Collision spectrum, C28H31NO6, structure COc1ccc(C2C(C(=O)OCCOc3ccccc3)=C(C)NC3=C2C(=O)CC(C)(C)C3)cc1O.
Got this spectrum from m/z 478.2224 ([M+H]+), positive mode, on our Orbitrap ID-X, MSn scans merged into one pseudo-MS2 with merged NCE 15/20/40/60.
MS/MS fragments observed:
**INTENSE, > 30 %** 354.1695 [C21H24NO4+],234.1124 [C13H16NO3+],178.0497
**MODERATE, 5–30 %** 189.1147 [C12H15NO+],150.0548
**FAINT, ≤ 5 %** 340.1539 [C20H22NO4+],216.1019 [C13H14NO2+],188.1069 [C12H14NO+],122.0599 [C7H8NO+]
